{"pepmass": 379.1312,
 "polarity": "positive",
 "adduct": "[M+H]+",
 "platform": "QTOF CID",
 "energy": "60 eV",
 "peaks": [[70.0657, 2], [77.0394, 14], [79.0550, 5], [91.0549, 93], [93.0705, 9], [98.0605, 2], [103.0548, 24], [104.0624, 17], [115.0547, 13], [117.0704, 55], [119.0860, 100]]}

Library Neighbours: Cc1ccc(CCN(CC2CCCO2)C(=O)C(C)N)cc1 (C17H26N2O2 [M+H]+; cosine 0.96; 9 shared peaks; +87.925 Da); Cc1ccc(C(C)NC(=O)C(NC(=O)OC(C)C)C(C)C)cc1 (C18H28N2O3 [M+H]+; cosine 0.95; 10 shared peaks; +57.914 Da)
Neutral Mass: 378.1225
Formula: C16H21F3N2O3S
Fragments: 119.0860 C9H11+, 117.0704 C9H9+, 115.0547 C9H7+, 104.0624 C8H8+
Smiles: Cc1ccc(CCN(CC(F)(F)F)C(=O)C2CCN(C)S2(=O)=O)cc1
